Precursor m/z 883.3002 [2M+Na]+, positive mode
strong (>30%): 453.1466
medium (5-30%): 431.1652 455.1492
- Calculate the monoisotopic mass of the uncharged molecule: 430.1562
- What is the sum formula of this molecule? C22H26N2O5S
- RDB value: 11
- Instrument: Bruker timsTOF Pro 2
- Collision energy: 20 eV
- CCS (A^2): 290.2
